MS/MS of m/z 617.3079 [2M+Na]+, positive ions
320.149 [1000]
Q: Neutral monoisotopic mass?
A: 297.1590
Q: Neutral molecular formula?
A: C16H19N5O
Q: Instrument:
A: Bruker timsTOF Pro 2
Q: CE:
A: 20/40/60 eV combined
Q: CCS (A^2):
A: 253.6
